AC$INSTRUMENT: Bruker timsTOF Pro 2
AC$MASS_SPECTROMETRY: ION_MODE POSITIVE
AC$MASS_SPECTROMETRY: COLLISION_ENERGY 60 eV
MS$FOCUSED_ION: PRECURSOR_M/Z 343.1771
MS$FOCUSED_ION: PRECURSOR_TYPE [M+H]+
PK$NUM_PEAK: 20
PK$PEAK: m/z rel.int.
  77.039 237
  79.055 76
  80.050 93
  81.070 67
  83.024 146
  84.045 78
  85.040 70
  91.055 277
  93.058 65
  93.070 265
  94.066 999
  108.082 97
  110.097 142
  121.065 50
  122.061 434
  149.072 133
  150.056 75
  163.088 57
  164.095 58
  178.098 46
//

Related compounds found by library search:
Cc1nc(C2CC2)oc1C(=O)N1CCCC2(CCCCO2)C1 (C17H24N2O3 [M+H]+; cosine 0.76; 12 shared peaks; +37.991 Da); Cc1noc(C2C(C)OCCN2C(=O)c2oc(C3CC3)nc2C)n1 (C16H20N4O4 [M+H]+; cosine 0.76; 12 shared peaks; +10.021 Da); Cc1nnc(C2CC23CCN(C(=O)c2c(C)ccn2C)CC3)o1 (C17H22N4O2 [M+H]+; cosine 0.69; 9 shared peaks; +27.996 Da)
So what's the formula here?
C18H22N4O3
Assign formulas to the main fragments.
149.072 C8H9N2O+, 122.061 C7H8NO+, 110.097 C7H12N+, 108.082 C7H10N+, 94.066 C6H8N+, 93.070 C7H9+, 91.055 C7H7+, 83.024 C3H3N2O+
Structure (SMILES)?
C1(c2nc(C)c(C(=O)N3CC4CCCC4(c4nnc(C)o4)C3)o2)CC1
